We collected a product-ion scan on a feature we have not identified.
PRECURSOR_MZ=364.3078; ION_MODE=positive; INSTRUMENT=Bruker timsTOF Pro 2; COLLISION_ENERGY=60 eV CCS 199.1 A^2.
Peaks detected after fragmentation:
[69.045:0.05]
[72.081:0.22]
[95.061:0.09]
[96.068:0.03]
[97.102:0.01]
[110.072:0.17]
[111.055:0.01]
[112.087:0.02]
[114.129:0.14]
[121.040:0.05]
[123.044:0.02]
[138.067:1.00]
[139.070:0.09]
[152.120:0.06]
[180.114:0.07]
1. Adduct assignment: [M+H]+
2. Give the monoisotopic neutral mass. 363.2998
3. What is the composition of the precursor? C20H38N5O+
4. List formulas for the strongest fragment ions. 180.114 C9H14N3O+, 152.120 C8H14N3+, 138.067 C6H8N3O+, 121.040 C6H5N2O+, 114.129 C7H16N+, 110.072 C5H8N3+, 95.061 C5H7N2+, 72.081 C4H10N+
5. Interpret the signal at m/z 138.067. C6H8N3O+
6. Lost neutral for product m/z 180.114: C11H24N2
7. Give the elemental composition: C20H37N5O
8. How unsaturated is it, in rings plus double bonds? 5
9. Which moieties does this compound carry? tertiary amine; urea; piperidine; pyrazole
10. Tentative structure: N(C(=O)NCC(C)(C)N1CCCC(CC)C1)c1c(C)nn(C(C)C)c1C
